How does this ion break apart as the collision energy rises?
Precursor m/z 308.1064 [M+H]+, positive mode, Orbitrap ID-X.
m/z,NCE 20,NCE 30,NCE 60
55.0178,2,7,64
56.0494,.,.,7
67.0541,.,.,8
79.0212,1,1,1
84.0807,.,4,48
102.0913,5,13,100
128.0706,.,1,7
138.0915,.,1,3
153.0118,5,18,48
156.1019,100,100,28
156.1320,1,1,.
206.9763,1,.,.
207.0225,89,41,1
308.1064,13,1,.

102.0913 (C5H12NO+) becomes the base peak at high energy, while 156.1019 (C8H14NO2+) holds that role at low energy.
FRAGMENTS	207.0225 C9H7N2O2S+, 156.1019 C8H14NO2+, 153.0118 C6H5N2OS+, 102.0913 C5H12NO+, 84.0807 C5H10N+, 55.0178 C3H3O+
FORMULA	C14H17N3O3S
SMILES	O=C(CCn1cnc2sccc2c1=O)N1CCC(CO)C1
